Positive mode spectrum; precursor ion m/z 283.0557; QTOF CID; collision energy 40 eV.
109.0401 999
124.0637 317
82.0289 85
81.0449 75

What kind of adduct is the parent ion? [M+H]+
Theoretical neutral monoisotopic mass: 282.0474
Empirical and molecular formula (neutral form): C12H11FN2O3S
Assigned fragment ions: 109.0401 C5H5N2O+, 81.0449 C4H5N2+
Which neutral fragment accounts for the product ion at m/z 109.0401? C7H7FO2S
Enter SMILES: COc1ccc(NS(=O)(=O)c2ccccc2F)cn1
Give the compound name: 2-fluoro-N-(6-methoxypyridin-3-yl)benzene-1-sulfonamide
